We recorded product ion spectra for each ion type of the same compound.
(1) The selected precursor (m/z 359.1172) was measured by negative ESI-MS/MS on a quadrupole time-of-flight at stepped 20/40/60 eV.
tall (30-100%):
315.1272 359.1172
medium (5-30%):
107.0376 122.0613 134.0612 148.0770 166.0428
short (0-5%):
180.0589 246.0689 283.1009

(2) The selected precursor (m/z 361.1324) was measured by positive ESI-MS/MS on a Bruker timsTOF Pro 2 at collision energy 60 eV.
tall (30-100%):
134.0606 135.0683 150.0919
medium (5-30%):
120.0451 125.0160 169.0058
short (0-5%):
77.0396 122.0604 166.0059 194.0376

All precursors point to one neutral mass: 360.1245 from 359.1172 as [M-H]-; 360.1251 from 361.1324 as [M+H]+.
{"formula": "C19H21ClN2O3", "fragments": "from the [M+H]+ precursor, 169.0058 C8H6ClO2+, 150.0919 C9H12NO+, 134.0606 C8H8NO+, 125.0160 C7H6Cl+, 120.0451 C7H6NO+", "smiles": "COc1ccccc1N1CCN(Cc2c(Cl)cccc2C(=O)O)CC1"}
